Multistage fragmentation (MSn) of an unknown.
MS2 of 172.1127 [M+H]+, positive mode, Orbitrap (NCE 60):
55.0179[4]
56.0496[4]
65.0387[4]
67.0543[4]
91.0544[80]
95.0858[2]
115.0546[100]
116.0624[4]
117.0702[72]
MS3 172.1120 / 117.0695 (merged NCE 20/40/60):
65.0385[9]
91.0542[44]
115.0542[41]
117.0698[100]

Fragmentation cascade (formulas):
C12H14N+, minus C3H5N gives C9H9+
So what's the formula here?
C12H13N
What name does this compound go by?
rasagiline
In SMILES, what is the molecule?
N(CC#C)C1CCc2ccccc21
